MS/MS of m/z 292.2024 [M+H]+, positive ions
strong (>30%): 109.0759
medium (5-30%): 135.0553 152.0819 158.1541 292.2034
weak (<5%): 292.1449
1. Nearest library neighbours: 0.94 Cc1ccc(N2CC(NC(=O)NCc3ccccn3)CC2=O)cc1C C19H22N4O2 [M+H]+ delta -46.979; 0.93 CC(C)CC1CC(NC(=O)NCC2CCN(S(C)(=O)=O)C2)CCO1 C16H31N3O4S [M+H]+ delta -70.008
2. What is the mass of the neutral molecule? 291.1947
3. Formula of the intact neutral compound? C16H25N3O2
4. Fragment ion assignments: 158.1541 C9H20NO+; 152.0819 C7H10N3O+; 135.0553 C7H7N2O+; 109.0759 C6H9N2+
5. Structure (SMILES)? Cc1cnccc1NC(=O)NC(C)(CO)C1CCCCC1
6. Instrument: Orbitrap ID-X
7. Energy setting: NCE 20%
